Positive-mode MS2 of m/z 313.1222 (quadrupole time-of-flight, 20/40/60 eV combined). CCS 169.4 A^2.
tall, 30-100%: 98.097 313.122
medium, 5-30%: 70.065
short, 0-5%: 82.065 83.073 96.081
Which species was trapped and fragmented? [M+H]+
Candidate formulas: C14H26ClFS2 (+0.2 ppm), C14H20N2O4S (+1.7 ppm), C19H17FO3 (-4.0 ppm), C10H22ClN4O3P (+10.0 ppm); 51 CHNOPSFCl formulas within 10 ppm
Formula: C14H20N2O4S
Determine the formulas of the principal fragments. 98.097 C6H12N+; 96.081 C6H10N+; 70.065 C4H8N+
Exam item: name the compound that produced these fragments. 3-[methyl(1-methylpiperidin-4-yl)sulfamoyl]benzoic acid
Structure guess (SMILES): CN1CCC(N(C)S(=O)(=O)c2cccc(C(=O)O)c2)CC1
